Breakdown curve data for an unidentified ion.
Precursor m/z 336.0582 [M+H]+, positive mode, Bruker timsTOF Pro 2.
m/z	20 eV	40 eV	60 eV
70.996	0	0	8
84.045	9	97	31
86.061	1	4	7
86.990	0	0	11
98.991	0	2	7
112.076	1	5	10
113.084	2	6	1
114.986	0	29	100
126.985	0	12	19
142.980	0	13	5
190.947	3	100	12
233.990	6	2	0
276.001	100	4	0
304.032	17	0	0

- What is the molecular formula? C12H17NO6S2
- Assigned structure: COCCC1COCCN1S(=O)(=O)c1cc(C(=O)O)cs1
- Annotated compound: 5-{[3-(2-methoxyethyl)morpholin-4-yl]sulfonyl}thiophene-3-carboxylic acid
